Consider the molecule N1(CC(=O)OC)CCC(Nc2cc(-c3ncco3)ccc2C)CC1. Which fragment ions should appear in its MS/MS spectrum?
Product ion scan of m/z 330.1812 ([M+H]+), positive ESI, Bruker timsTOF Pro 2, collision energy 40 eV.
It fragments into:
mz_values = [68.050,69.070,70.065,74.060,82.065,83.073,96.081,98.097,100.076,102.055,124.076,128.071,128.107,156.102,175.086,201.103,212.096,225.102,227.119]
intensity_values = [5,3,3,22,4,12,100,18,4,74,14,20,23,74,4,24,6,8,23]
Ion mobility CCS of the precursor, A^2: 178.4
